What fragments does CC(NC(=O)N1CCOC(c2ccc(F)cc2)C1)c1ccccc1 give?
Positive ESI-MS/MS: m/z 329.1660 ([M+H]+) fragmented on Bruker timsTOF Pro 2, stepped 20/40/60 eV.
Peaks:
**+++, >30%** 182.0989 [C10H13FNO+], 105.0710
**++, 5-30%** 329.1673 [C19H22FN2O2+], 225.1042 [C11H14FN2O2+], 137.0651 [C8H8FN+], 103.0554, 109.0458 [C7H6F+], 164.0879 [C10H11FN+], 138.0722 [C8H9FN+], 77.0400
**+, <5%** 135.0547 [C7H7N2O+], 136.0570 [C8H7FN+]
